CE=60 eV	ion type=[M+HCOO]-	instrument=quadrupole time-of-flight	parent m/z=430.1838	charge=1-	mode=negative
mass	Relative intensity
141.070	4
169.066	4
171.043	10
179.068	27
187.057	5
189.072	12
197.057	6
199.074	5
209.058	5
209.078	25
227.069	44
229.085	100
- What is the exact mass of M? 385.1865
- Composition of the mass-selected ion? C21H27F3NO5-
- What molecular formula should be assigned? C20H26F3NO3
- Identify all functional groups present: amide; benzene ring; trifluoromethyl
- Assigned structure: O=C(CCC1CCOC1)NCC1(c2cccc(C(F)(F)F)c2)CCOCC1
